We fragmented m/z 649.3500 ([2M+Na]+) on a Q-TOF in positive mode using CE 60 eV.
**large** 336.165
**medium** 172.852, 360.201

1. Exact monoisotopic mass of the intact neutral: 313.1790
2. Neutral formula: C18H23N3O2
